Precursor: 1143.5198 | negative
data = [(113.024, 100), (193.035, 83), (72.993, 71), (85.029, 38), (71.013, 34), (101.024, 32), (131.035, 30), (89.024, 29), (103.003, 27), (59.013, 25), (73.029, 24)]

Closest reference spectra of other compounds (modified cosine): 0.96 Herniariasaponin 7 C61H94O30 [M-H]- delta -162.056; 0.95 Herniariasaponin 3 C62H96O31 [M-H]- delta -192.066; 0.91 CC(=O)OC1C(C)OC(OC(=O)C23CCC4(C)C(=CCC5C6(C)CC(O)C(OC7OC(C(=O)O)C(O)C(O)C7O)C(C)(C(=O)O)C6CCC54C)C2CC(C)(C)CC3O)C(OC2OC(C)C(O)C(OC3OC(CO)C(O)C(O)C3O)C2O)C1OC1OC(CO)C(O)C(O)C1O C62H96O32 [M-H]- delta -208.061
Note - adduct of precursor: [M-H]-
Determine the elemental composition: C55H84O25
List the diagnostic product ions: 113.024 = hexuronic-acid or hexose ring fragment, 59.013 = acetate or sugar cross-ring ion
Compound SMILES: C1(OC2C(O)CC3(C)C(CCC4(C)C3CC=C3C5CC(C)(C)CCC5(C(=O)OC5OC(C)C(OC(C)=O)C(OC6OCC(O)(CO)C6O)C5OC5OC(C)C(O)C(O)C5O)CCC34C)C2(C)C(=O)O)OC(C(=O)O)C(O)C(O)C1O
MS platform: Orbitrap ID-X
Which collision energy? NCE 20/45/60 merged
